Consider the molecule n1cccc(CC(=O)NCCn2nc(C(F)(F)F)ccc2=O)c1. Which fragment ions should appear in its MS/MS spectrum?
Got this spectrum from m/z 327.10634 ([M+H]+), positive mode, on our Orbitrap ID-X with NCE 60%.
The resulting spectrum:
• 92.04923 → 100.0
• 191.04256 → 69.1
• 120.04416 → 55.2
• 163.08642 → 11.2
• 165.02690 → 9.8
• 65.03844 → 9.8
• 44.04950 → 4.7
• 93.05707 → 3.8
